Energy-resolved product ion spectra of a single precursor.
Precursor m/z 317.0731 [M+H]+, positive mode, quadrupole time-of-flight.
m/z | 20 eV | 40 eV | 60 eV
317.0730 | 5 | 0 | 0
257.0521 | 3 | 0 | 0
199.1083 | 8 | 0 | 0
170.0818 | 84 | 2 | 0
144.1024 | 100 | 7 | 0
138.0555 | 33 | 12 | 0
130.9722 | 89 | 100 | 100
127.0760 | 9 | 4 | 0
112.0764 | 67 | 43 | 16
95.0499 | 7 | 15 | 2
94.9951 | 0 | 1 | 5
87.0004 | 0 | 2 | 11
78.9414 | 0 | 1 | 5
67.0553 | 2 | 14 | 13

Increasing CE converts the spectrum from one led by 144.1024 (C7H14NO2+) to one led by 130.9722 (C5H4ClS+).
Formula	C13H17ClN2O3S
Smiles	COC(=O)C1CCC(NC(=O)NCc2ccc(Cl)s2)C1
